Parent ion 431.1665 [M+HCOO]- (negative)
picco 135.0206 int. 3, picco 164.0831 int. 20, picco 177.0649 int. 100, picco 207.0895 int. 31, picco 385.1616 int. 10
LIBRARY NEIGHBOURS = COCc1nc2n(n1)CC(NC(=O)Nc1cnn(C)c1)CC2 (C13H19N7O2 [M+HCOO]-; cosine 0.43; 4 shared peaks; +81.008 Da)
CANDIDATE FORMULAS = C16H21F3N6O2 (+1.3 ppm), C14H32ClN4O2PS (+2.8 ppm), C18H28ClFN4S (-6.3 ppm), C14H23FN8O2S (+8.9 ppm); 99 CHNOPSFCl formulas within 10 ppm
FORMULA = C16H21F3N6O2
NEUTRAL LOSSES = CH2O2 (formic acid from the adduct) to 385.1616
SMILES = COCc1nc2n(n1)CC(NC(=O)c1cnn(C(C)C)c1C(F)(F)F)CC2
INSTRUMENT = Bruker timsTOF Pro 2
COLLISION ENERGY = 40 eV
CCS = 206.0
